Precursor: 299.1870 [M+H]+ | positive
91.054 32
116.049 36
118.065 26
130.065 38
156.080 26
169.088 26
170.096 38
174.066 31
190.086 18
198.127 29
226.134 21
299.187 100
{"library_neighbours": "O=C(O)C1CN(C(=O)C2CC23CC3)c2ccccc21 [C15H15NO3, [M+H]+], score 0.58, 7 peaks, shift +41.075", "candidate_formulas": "C9H24ClFN8 (+0.3 ppm), C17H22N4O (+1.2 ppm), C9H26N6O3S (+3.4 ppm), C15H27N2O2P (-4.3 ppm); 8 CHNOPSFCl formulas within 5 ppm", "formula": "C17H22N4O", "fragments": "226.134 C14H16N3+; 130.065 C9H8N+; 118.065 C8H8N+; 116.049 C8H6N+; 91.054 C7H7+", "diagnostic_ions": "91.054 = benzyl/tropylium", "rdbe": "9", "smiles": "c1c(C2CCCC2)nnn1-c1cccc(CNC(=O)CC)c1", "instrument": "Orbitrap ID-X", "collision_energy": "45% (normalized)"}
